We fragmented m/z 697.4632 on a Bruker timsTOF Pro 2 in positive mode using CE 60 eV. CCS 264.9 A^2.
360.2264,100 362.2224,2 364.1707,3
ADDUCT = [2M+Na]+
NEUTRAL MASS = 337.2365
FORMULA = C18H31N3O3
FRAGMENTS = 360.2264 C18H31N3NaO3+
